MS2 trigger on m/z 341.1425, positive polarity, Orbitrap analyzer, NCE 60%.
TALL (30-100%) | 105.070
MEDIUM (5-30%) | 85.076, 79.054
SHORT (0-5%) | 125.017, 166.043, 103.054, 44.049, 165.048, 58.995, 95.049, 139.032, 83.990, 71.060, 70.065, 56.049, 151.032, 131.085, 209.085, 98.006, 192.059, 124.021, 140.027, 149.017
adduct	[M+H]+
candidate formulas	C14H25FO6S (-1.1 ppm), C18H20N4OS (-1.6 ppm), C18H26ClO2P (-2.0 ppm), C19H26Cl2O (-2.5 ppm), C10H19ClF2N8O (+4.1 ppm); 28 CHNOPSFCl formulas within 5 ppm
formula	C18H20N4OS
fragments	105.070 C8H9+; 85.076 C4H9N2+; 79.054 C6H7+
groups	amide, nitrile, benzene ring, piperazine
smiles	Cc1ccc(CC(=O)N2CCN(c3snc(C)c3C#N)CC2)cc1
